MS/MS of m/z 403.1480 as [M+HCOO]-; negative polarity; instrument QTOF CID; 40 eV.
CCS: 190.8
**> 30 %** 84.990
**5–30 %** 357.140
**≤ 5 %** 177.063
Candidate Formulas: C23H22N2S (-1.6 ppm), C17H21F3N2O3 (-1.8 ppm), C10H24ClFN8OS (+8.8 ppm), C10H24FN6O5P (-8.9 ppm), C10H24F2N8S2 (-9.9 ppm); 76 CHNOPSFCl formulas within 10 ppm
Formula: C17H21F3N2O3
Smiles: c1(OC(F)(F)F)cccc(C(=O)NC2CCCC2N2CCC(O)C2)c1
